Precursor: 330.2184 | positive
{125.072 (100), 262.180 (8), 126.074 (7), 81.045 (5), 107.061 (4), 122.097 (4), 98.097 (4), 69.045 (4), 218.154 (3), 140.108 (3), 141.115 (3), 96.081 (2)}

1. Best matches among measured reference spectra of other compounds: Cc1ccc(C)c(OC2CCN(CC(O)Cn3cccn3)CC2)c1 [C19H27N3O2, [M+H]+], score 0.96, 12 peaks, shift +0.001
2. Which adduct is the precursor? [M+H]+
3. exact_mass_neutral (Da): 329.2103
4. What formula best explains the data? C19H27N3O2
5. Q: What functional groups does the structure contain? alcohol; tertiary amine; benzene ring; piperidine; pyrazole
6. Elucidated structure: Cc1cc(OC2CCN(CC(O)Cn3cccn3)CC2)ccc1C
7. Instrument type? Bruker timsTOF Pro 2
8. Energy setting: 40 eV
9. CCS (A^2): 185.7
